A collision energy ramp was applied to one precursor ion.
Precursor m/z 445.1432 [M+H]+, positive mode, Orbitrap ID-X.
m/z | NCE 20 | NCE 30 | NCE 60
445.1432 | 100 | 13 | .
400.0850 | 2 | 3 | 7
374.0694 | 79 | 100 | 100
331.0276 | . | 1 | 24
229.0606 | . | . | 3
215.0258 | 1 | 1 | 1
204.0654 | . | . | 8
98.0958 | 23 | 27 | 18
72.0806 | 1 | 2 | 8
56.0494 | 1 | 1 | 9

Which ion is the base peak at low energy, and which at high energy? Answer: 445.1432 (C22H23ClFN4O3+) and 374.0694 (C21H13ClN3O2+), respectively.
Question: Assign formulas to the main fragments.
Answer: 374.0694 C21H13ClN3O2+, 331.0276 C16H9ClFN2O3+, 98.0958 C6H12N+
Question: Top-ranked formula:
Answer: C22H22ClFN4O3
Question: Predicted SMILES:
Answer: c1(Cl)cc(-n2c(N3CCN(CC)CC3)nc3cc(C(=O)OC)ccc3c2=O)ccc1F
